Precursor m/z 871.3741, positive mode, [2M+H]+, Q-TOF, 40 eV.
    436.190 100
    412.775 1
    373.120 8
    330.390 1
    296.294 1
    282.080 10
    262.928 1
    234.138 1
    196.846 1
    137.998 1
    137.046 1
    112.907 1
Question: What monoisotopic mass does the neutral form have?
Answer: 435.1828
Question: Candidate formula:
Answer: C21H29N3O5S
Question: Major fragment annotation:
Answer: 436.190 C21H30N3O5S+
Question: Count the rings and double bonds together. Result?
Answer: 9
Question: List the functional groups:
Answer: amide, methoxy, sulfonamide, benzene ring, piperazine
Question: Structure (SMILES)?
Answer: O=C(c1ccc(OC)c(S(=O)(=O)NC2CCCC2)c1)N1CCN(C(=O)C2CC2)CC1
Question: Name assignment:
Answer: N-cyclopentyl-5-(4-cyclopropanecarbonylpiperazine-1-carbonyl)-2-methoxybenzene-1-sulfonamide
